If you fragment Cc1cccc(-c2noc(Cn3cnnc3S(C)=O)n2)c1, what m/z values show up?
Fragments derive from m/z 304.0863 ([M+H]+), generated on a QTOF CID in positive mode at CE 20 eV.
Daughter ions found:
304.0866:46[C13H14N5O2S+] 289.0636:33[C12H11N5O2S+] 286.0762:10[C13H12N5OS+] 258.0815:10[C12H12N5S+] 242.1045:3[C12H12N5O+] 199.0988:6 186.0901:3 172.0881:2 172.0184:17 170.0719:2 156.9948:2 145.0767:100[C9H9N2+] 144.0233:10[C4H6N3OS+] 133.0767:6[C8H9N2+] 132.0818:2 114.0124:4[C3H4N3S+] 91.0543:2[C7H7+] 74.0060:3
CCS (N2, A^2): 177.8
